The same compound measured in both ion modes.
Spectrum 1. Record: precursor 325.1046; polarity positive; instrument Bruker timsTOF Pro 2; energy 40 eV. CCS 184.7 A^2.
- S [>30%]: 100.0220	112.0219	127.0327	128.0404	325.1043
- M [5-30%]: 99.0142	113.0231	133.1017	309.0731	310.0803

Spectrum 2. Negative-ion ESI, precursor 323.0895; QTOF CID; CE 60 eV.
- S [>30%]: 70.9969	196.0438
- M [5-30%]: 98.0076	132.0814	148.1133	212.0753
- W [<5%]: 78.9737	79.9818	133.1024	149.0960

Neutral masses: 324.0973 from 325.1046 as [M+H]+; 324.0968 from 323.0895 as [M-H]-.
What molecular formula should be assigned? C15H20N2O2S2
Fragment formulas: from the [M+H]+ precursor, 133.1017 C10H13+, 128.0404 C5H8N2S+, 127.0327 C5H7N2S+, 112.0219 C5H6NS+, 100.0220 C4H6NS+
Structure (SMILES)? Cc1ncsc1CNS(=O)(=O)c1ccc(C(C)(C)C)cc1
